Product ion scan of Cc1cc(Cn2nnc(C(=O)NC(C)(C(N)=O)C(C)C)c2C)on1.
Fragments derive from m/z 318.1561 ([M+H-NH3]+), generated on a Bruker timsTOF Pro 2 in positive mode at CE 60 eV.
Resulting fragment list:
1) 96.044 | 100
2) 122.061 | 53
3) 68.049 | 21
4) 120.082 | 13
5) 122.086 | 12
6) 202.035 | 11
7) 118.053 | 10
8) 93.043 | 9
CCS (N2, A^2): 184.5
